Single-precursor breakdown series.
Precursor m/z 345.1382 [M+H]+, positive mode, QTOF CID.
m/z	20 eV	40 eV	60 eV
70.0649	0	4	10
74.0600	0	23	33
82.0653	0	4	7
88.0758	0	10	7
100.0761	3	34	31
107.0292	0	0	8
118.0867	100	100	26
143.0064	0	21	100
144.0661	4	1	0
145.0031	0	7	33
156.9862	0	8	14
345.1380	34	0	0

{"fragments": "118.0867 C5H12NO2+, 100.0761 C5H10NO+, 74.0600 C3H8NO+, 70.0649 C4H8N+", "formula": "C16H22ClFN2O3", "smiles": "CC(C)(CNC(=O)N1CCOC(CO)C1)c1ccc(F)cc1Cl"}
